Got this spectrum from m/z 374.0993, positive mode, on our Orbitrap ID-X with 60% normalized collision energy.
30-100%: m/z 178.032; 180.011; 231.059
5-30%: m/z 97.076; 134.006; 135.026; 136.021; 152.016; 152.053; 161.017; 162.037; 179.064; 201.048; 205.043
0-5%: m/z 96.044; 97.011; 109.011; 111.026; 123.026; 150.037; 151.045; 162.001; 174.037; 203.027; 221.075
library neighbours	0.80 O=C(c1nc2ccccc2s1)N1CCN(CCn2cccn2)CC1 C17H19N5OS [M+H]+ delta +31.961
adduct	[M+H]+
neutral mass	373.0919
formula	C18H19N3O2S2
smiles	C1CN(CC(O)c2cccs2)CCN1C(=O)c1nc2ccccc2s1
